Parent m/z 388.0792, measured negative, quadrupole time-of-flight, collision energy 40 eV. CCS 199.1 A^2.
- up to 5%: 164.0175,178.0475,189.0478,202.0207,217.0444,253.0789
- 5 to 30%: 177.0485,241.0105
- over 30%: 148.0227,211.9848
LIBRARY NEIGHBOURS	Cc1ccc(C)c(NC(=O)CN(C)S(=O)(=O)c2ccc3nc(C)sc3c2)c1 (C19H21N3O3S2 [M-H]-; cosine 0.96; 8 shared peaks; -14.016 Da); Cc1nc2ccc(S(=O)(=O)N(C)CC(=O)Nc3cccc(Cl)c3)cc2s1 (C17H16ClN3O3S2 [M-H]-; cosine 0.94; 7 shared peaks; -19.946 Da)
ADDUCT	[M-H]-
NEUTRAL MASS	389.0868
CANDIDATE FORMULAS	C18H19N3O3S2 (-0.8 ppm), C18H16F5NOS (-2.1 ppm), C8H20ClF4N7S2 (+4.8 ppm), C8H17F5N5O5P (-5.8 ppm), C13H25ClNO6PS (+9.3 ppm); 161 CHNOPSFCl formulas within 10 ppm
FORMULA	C18H19N3O3S2
FRAGMENTS	241.0105 C9H9N2O2S2-, 211.9848 C8H6NO2S2-, 148.0227 C8H6NS-
SMILES	Cc1ccc(NC(=O)CN(C)S(=O)(=O)c2ccc3nc(C)sc3c2)cc1
